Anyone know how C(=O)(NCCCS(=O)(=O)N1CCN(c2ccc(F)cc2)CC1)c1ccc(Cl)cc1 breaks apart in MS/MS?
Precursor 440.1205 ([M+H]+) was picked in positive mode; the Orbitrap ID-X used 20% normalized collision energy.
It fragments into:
138.9945 21 C7H4ClO+
179.0981 4 C10H12FN2+
180.1057 13
181.1135 55 C10H14FN2+
196.0523 32 C10H11ClNO+
260.0142 100
376.1587 4
380.1205 2
440.1204 27 C20H24ClFN3O3S+
